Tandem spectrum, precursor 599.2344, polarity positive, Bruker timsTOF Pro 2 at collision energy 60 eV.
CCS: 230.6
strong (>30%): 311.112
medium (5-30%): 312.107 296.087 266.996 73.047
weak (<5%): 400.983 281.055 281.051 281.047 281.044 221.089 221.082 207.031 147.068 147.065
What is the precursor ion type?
[2M+Na]+
Assign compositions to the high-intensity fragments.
311.112 C14H16N4NaO3+
Which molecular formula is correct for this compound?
C14H16N4O3
IHD?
9
Structure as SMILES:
c1c(C(=O)Nc2cc(NC(C)=O)ccc2OC)cnn1C
Name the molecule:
N-(5-acetamido-2-methoxyphenyl)-1-methyl-1H-pyrazole-4-carboxamide
